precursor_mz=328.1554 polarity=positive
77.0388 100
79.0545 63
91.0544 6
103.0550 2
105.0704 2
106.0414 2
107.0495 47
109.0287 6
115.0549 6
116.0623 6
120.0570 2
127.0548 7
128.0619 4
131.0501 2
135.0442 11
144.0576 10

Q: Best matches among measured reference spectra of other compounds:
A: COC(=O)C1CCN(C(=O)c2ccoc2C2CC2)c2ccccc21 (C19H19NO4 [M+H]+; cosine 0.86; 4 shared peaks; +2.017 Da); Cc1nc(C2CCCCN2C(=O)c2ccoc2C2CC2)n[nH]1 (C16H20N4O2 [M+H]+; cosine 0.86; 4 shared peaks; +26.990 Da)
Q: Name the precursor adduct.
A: [M+H]+
Q: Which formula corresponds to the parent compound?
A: C19H21NO4
Q: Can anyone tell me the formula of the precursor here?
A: C19H22NO4+
Q: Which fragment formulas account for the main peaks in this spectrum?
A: 107.0495 C7H7O+; 79.0545 C6H7+; 77.0388 C6H5+
Q: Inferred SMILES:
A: COc1cccc(C2CC(O)CN2C(=O)c2ccoc2C2CC2)c1
Q: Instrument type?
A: Bruker timsTOF Pro 2
Q: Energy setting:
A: 60 eV
Q: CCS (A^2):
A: 177.6
